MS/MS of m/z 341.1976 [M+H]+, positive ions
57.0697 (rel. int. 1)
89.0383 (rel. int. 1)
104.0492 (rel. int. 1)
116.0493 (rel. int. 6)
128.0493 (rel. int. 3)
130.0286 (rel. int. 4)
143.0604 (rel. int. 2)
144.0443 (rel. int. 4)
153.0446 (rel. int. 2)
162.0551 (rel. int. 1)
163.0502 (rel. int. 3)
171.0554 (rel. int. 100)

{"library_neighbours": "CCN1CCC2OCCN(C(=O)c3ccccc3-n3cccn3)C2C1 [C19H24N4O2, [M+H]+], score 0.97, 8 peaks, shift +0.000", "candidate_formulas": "C16H33FO2S2 (-0.8 ppm), C19H24N4O2 (+1.2 ppm), C16H25FN4O3 (-2.2 ppm), C18H29ClN2O2 (-4.2 ppm); 19 CHNOPSFCl formulas within 5 ppm", "formula": "C19H24N4O2", "fragments": "171.0554 C10H7N2O+, 144.0443 C9H6NO+, 130.0286 C8H4NO+, 116.0493 C8H6N+", "smiles": "CC(C)(C)C(=O)N1CCN(C(=O)c2ccccc2-n2cccn2)CC1", "name": "2,2-dimethyl-1-{4-[2-(1H-pyrazol-1-yl)benzoyl]piperazin-1-yl}propan-1-one", "instrument": "Orbitrap ID-X", "collision_energy": "60% (normalized)"}
